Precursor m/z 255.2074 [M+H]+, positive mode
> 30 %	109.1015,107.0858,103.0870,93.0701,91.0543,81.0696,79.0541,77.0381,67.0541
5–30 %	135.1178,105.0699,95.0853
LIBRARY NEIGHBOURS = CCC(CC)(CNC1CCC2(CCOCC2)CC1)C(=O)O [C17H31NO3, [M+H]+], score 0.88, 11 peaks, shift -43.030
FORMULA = C14H26N2O2
RDBE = 3
SMILES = N(C(=O)NC1CCC2(CCOCC2)CC1)C(C)C
NAME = 1-{3-oxaspiro[5.5]undecan-9-yl}-3-(propan-2-yl)urea
INSTRUMENT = Bruker timsTOF Pro 2
COLLISION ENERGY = 40 eV
CCS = 168.8
